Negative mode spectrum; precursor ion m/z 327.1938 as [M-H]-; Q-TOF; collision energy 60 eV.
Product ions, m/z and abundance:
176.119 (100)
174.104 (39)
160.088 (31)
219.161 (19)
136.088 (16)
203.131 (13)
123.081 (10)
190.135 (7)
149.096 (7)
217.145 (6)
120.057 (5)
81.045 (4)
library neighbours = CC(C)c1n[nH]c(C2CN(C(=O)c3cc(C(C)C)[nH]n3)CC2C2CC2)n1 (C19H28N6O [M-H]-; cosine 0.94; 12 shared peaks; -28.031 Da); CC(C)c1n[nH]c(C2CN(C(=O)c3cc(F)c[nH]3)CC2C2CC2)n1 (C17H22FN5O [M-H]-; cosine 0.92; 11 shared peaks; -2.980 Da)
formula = C17H24N6O
smiles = Cc1cc(C(=O)N2CC(c3nc(C(C)C)n[nH]3)C(C3CC3)C2)[nH]n1
name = 5-[(3R,4R)-4-cyclopropyl-1-(3-methyl-1H-pyrazole-5-carbonyl)pyrrolidin-3-yl]-3-(propan-2-yl)-1H-1,2,4-triazole
